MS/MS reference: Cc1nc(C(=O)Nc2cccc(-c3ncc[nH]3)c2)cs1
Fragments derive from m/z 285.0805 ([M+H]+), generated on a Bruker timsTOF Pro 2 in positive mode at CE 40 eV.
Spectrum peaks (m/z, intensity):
ions <- data.frame(mass = c(126.0011, 186.0666, 98.0062, 143.0605, 84.9745),
  y = c(100, 13, 11, 5, 3),
  annotation = c("C5H4NOS+", "C10H8N3O+", "C4H4NS+", "C9H7N2+", NA))
CCS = 171.6
